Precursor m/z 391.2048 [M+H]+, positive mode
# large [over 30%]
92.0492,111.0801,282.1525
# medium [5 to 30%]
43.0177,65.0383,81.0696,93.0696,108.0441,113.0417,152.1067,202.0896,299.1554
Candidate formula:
C21H30N2O3S
Which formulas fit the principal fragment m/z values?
282.1525 C15H24NO2S+; 152.1067 C9H14NO+; 111.0801 C7H11O+; 108.0441 C6H6NO+; 93.0696 C7H9+; 92.0492 C6H6N+; 65.0383 C5H5+; 43.0177 C2H3O+
Tentative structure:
CC12CC(CN3CCOC4(CCS(=O)(=Nc5ccccc5)CC4)C3)(CO1)C2
Which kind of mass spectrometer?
Orbitrap ID-X
Which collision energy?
45% (normalized)
